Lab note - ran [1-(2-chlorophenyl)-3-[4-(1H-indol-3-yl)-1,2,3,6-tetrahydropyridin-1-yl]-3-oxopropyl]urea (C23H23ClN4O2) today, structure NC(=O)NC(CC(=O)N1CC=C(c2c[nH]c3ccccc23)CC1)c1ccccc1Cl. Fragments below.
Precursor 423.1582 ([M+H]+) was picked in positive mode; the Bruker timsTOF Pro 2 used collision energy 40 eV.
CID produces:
30-100%: 182.097 [C13H12N+]. 5-30%: 140.027 [C7H7ClN+],167.074 [C12H9N+],183.033 [C8H8ClN2O+],196.077 [C13H10NO+],197.108,225.103. 0-5%: 170.096 [C12H12N+].
